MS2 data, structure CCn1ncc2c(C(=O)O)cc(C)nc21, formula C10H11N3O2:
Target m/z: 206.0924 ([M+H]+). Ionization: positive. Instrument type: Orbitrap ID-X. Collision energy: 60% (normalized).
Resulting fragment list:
42.0337 157
53.0383 521
65.0383 202
67.0539 867
79.0539 208
91.0287 459
94.0648 999
95.0488 187
122.0598 709
132.0554 173 C7H6N3+
150.0661 197 C7H8N3O+
178.0612 924 C8H8N3O2+
